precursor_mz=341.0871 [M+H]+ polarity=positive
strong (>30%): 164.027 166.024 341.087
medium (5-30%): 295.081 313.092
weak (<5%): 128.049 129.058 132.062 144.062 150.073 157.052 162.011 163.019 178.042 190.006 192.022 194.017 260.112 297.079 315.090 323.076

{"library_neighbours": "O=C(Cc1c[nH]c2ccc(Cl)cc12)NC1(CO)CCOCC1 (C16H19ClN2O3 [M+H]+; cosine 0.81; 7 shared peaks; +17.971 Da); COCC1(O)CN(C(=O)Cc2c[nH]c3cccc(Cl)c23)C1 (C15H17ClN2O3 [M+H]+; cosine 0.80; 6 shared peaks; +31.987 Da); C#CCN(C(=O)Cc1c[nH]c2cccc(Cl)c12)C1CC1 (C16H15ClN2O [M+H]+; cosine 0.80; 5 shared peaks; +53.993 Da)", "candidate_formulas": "C16H15ClF2N2O2 (+2.4 ppm), C22H10F2N2 (-4.1 ppm), C14H17FN4OS2 (-8.7 ppm); 100 CHNOPSFCl formulas within 10 ppm", "formula": "C16H15ClF2N2O2", "smiles": "O=C(c1ccnc2cc(Cl)ccc12)N1CCC(O)(C(F)F)CC1", "instrument": "Bruker timsTOF Pro 2", "collision_energy": "40 eV", "ccs": "177.6"}
